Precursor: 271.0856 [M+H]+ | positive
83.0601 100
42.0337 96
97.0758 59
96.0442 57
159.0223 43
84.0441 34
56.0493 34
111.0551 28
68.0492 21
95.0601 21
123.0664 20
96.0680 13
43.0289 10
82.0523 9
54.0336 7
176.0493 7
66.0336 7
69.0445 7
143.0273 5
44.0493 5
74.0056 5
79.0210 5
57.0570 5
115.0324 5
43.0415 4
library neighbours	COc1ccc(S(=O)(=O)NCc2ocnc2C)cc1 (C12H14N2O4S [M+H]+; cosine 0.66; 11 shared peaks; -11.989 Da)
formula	C10H14N4O3S
smiles	Cc1nn(C)cc1S(=O)(=O)NCc1ocnc1C
instrument	Orbitrap ID-X
collision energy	NCE 60
